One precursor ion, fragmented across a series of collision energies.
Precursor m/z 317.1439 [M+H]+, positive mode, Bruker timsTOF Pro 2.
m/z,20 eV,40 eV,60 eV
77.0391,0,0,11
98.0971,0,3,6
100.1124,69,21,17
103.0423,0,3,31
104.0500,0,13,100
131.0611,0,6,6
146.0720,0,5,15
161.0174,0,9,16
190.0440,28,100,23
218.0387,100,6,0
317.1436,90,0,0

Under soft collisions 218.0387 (C10H8N3OS+) leads; under hard collisions 104.0500 (C7H6N+) leads.
fragments: 218.0387 C10H8N3OS+; 190.0440 C9H8N3S+; 161.0174 C8H5N2S+; 146.0720 C8H8N3+; 104.0500 C7H6N+; 100.1124 C6H14N+; 77.0391 C6H5+
formula: C16H20N4OS
smiles: CC1CCCN(C(=O)CSc2nnc(-c3ccccc3)[nH]2)C1
